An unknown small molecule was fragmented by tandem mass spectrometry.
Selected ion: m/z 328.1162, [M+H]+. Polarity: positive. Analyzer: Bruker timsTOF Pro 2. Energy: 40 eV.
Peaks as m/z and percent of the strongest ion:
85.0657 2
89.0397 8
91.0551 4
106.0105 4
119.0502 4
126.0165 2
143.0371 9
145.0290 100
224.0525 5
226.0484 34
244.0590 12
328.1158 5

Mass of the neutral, [M+H]+ basis: 328.1162 - 1.0073 = 327.1089 Da
Of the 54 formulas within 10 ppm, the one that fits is C16H16F3NO3 (+2.1 ppm, RDBE 8).
Consistent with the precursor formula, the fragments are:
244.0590 C11H9F3NO2+, loss of C5H8O
226.0484 C11H7F3NO+, loss of C5H10O2
143.0371 C9H5NO+, loss of C7H12F3O2
106.0105 C3H2F2NO+, loss of C13H15FO2
Proposed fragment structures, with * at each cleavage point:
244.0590 *N(CC(F)(F)F)C(=O)c1cc2ccccc2o1
Taken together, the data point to N-(oxan-3-yl)-N-(2,2,2-trifluoroethyl)-1-benzofuran-2-carboxamide (C16H16F3NO3; O=C(c1cc2ccccc2o1)N(CC(F)(F)F)C1CCCOC1).
